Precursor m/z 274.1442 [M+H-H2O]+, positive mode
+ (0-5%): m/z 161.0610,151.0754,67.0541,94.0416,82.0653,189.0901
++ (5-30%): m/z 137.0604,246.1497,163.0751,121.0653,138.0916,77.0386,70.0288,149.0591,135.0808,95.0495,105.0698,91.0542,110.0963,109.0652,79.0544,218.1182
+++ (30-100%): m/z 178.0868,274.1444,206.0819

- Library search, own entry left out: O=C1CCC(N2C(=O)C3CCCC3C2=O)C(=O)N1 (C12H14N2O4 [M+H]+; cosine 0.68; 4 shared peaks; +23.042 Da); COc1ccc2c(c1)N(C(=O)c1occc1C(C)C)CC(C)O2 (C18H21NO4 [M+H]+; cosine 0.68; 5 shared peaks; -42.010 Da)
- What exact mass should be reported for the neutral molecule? 291.1471
- Which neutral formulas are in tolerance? C16H21NO4 (+1.5 ppm), C17H17N5 (-3.1 ppm), C11H21F4NO3 (+5.9 ppm), C16H22ClN3 (-9.4 ppm); 17 CHNOPSFCl formulas within 10 ppm
- Molecular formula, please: C16H21NO4
- formula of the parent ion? C16H20NO3+
- Structural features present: amide; alcohol; methoxy; benzene ring
- Report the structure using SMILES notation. COc1ccc2c(c1)OCCN(C(=O)C(C)(O)C1CC1)C2
- Instrument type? Bruker timsTOF Pro 2
- Energy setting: stepped 20/40/60 eV
- Collision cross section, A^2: 161.3
